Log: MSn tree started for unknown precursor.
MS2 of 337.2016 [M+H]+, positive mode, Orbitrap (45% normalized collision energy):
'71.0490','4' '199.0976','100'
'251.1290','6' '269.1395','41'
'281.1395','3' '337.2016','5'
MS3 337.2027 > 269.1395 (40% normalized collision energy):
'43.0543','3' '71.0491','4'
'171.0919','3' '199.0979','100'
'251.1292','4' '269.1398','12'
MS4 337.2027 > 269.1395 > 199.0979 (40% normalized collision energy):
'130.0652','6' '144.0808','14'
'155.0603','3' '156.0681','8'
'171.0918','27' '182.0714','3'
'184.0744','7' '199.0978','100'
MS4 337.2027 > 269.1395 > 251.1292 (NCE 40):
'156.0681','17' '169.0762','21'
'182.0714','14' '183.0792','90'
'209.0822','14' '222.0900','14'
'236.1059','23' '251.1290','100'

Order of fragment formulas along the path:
C20H25N4O+ -(C5H8)-> C15H17N4O+ -(C4H6O)-> C11H11N4+
C20H25N4O+ -(C5H8)-> C15H17N4O+ -(H2O)-> C15H15N4+
FORMULA: C20H24N4O
CLASS: Organoheterocyclic compounds > Quinolines and derivatives > Aminoquinolines and derivatives
SMILES: CCCc1nc(-c2cc3ccc(C)cc3nc2NC2CCCC2)no1
NAME: N-cyclopentyl-7-methyl-3-(5-propyl-1,2,4-oxadiazol-3-yl)quinolin-2-amine
